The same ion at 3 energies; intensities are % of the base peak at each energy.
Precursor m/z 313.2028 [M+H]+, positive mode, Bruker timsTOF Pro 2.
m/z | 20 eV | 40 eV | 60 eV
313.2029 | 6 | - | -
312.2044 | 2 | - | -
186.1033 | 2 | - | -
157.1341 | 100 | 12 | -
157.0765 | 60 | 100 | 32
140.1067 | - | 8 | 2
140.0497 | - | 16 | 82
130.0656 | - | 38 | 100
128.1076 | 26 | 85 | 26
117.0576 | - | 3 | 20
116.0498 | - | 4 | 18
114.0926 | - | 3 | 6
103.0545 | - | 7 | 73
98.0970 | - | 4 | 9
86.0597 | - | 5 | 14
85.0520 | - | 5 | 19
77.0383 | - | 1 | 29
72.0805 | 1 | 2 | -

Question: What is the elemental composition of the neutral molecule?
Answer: C18H24N4O
Question: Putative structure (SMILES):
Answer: c1ccc(-c2n[nH]cc2CNCC2CN(C3CC3)CCO2)cc1
